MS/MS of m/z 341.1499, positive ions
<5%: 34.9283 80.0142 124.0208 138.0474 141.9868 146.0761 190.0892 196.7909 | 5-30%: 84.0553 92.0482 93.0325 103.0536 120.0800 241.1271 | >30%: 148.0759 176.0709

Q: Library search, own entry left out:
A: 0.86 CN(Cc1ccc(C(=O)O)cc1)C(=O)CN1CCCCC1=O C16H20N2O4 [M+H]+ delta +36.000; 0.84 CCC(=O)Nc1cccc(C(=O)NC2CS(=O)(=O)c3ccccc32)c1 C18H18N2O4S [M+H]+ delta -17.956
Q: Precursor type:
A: [M+H]+
Q: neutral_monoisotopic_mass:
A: 340.1423
Q: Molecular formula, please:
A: C19H20N2O4
Q: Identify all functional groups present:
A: carboxylic acid, amide, benzene ring
Q: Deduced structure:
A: c1cc(NC(=O)CC)cc(C(=O)NC(Cc2ccccc2)C(=O)O)c1
Q: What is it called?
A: 3-phenyl-2-[(3-propanamidophenyl)formamido]propanoic acid
Q: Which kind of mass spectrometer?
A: Bruker timsTOF Pro 2
Q: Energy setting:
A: 40 eV
Q: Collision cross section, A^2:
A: 189.2
